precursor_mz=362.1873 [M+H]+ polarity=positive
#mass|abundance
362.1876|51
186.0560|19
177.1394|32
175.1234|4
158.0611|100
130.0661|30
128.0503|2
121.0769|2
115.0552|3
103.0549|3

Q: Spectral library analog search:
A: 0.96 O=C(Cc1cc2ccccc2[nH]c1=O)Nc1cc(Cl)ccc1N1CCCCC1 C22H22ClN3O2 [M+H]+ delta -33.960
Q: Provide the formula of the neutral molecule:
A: C22H23N3O2
Q: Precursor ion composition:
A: C22H24N3O2+
Q: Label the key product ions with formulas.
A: 177.1394 C11H17N2+, 158.0611 C10H8NO+, 130.0661 C9H8N+
Q: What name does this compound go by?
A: 2-(2-oxo-1,2-dihydroquinolin-3-yl)-N-[2-(piperidin-1-yl)phenyl]acetamide
Q: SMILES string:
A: c1cccc2[nH]c(=O)c(CC(=O)Nc3ccccc3N3CCCCC3)cc12
Q: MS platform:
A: Bruker timsTOF Pro 2
Q: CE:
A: 20/40/60 eV combined
Q: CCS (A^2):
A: 187.8
